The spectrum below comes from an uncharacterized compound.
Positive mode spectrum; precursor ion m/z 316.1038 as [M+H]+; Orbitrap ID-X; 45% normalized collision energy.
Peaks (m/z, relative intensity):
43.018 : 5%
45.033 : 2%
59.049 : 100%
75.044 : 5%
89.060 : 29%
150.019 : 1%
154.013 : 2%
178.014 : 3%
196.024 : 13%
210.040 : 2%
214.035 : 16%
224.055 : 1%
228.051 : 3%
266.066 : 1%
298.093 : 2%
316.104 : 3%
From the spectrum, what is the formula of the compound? C13H17NO8
What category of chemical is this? Organoheterocyclic compounds > Pyridines and derivatives > Pyridinecarboxylic acids and derivatives
Top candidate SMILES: COC(=O)c1c(OC)c(=O)c(C(=O)O)cn1CC(OC)OC
